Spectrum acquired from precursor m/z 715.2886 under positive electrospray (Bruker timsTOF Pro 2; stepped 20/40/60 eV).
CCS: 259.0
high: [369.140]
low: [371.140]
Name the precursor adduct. [2M+Na]+. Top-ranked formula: C16H21F3N2O3.
